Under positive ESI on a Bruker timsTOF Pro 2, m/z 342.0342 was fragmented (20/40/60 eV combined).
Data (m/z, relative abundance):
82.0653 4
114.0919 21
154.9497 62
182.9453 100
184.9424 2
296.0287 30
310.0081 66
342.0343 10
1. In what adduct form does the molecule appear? [M+H]+
2. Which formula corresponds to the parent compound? C14H16BrNO4
3. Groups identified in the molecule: carboxylic acid; amide; methoxy; benzene ring; pyrrolidine; aryl bromide
4. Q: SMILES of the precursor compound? COCC1(C(=O)O)CCCN1C(=O)c1cccc(Br)c1
